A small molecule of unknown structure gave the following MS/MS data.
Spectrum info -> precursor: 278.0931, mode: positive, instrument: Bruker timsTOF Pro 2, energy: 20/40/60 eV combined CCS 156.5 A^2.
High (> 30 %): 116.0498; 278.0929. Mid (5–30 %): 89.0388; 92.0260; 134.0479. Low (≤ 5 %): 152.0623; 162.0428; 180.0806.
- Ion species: [M+H]+
- Composition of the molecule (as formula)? C16H11N3O2
- Functional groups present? nitrile, benzene ring
- Name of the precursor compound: 2-{[3-(1,3,4-oxadiazol-2-yl)phenoxy]methyl}benzonitrile
- What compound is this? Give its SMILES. N#Cc1ccccc1COc1cccc(-c2nnco2)c1
